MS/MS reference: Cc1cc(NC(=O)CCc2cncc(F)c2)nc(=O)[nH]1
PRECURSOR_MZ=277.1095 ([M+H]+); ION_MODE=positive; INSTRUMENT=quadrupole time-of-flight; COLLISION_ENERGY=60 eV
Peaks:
'76.0181' '13' [C5H2N+]; '77.0384' '17' [C6H5+]; '78.0336' '5' [C5H4N+]; '83.0603' '29' [C4H7N2+]; '95.0294' '10' [C6H4F+]; '96.0246' '56' [C5H3FN+]; '97.0447' '12'; '98.0401' '36' [C5H5FN+]; '104.0498' '14' [C7H6N+]; '108.0559' '58' [C5H6N3+]; '109.0398' '89' [C5H5N2O+]; '111.0479' '13' [C6H6FN+]; '122.0402' '6' [C7H5FN+]; '124.0563' '77' [C7H7FN+]; '126.0666' '100' [C5H8N3O+]; '152.0509' '12' [C8H7FNO+].
CCS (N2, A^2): 157.1
